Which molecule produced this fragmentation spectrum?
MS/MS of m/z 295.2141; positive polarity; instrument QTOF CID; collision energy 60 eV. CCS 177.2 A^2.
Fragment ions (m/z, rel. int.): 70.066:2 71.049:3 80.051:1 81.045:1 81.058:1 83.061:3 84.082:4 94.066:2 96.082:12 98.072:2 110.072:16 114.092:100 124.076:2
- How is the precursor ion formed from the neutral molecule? [M+H]+
- Determine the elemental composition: C15H26N4O2
- SMILES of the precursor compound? Cc1cc(NC(=O)CN2CCC(O)CC2)n(C(C)(C)C)n1
